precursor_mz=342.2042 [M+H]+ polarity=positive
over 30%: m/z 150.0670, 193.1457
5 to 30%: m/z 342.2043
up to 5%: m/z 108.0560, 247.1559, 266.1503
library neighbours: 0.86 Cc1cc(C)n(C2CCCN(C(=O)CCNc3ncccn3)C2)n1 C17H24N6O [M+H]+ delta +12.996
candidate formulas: C17H23N7O (+1.5 ppm), C15H28N5O2P (-3.3 ppm), C10H28N7O4P (+8.5 ppm); 32 CHNOPSFCl formulas within 10 ppm
formula: C17H23N7O
name: 3-[(pyrimidin-2-yl)amino]-1-(4-{5H,6H,7H-pyrrolo[2,1-c][1,2,4]triazol-3-yl}piperidin-1-yl)propan-1-one
smiles: O=C(CCNc1ncccn1)N1CCC(c2nnc3n2CCC3)CC1
instrument: Bruker timsTOF Pro 2
collision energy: 20 eV
ccs: 175.8
